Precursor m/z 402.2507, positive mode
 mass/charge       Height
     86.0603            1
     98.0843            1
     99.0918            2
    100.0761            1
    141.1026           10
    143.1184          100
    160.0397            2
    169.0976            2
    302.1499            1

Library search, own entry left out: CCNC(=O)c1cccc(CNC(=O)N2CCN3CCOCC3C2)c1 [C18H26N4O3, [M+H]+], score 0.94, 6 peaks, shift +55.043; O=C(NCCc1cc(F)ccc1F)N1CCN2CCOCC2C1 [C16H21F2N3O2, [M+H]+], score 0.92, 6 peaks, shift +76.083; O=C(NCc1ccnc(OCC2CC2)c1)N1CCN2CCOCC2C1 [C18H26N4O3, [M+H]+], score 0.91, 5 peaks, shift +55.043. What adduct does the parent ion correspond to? [M+H]+. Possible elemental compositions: C21H31N5O3 (+1.8 ppm), C13H35N7O5S (+3.5 ppm), C19H30F3N5O (+7.9 ppm), C26H31N3O (-8.2 ppm); 46 CHNOPSFCl formulas within 10 ppm. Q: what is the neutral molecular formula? C21H31N5O3. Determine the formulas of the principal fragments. 143.1184 C7H15N2O+, 141.1026 C7H13N2O+. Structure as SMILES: CN1CCN(C(=O)c2ccc(CNC(=O)N3CCN4CCOCC4C3)cc2)CC1. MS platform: Bruker timsTOF Pro 2. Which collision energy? 40 eV. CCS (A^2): 192.7.
